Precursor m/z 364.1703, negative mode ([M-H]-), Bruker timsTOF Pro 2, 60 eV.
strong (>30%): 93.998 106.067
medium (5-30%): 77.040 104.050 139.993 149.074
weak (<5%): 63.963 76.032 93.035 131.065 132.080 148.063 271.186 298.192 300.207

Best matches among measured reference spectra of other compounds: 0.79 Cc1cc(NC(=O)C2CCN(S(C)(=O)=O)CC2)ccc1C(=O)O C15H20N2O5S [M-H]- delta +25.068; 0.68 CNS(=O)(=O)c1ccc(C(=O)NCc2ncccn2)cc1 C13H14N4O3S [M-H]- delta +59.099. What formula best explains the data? C18H27N3O3S. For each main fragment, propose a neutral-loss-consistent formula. 132.080 C9H10N-, 106.067 C7H8N-, 104.050 C7H6N-, 77.040 C6H5-, 76.032 C6H4-, 63.963 O2S-. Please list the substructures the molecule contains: amide; tertiary amine; sulfonamide; benzene ring; piperidine. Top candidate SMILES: CNS(=O)(=O)c1ccc(C(=O)NC2CCN(C3CCCC3)CC2)cc1.
